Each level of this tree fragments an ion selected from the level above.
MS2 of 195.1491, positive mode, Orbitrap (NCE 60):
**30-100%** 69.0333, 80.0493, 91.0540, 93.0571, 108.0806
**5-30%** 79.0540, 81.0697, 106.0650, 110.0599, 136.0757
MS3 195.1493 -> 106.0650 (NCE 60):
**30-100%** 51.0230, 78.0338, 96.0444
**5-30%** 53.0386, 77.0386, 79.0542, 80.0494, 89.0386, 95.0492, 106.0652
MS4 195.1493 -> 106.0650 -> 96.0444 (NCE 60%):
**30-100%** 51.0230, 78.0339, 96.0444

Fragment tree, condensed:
C11H19N2O+ -(C4H11NO)-> C7H8N+
{"adduct": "[M]+", "formula": "C11H19N2O+", "name": "Oxotremorine M", "smiles": "C(#CC[N+](C)(C)C)CN1CCCC1=O"}
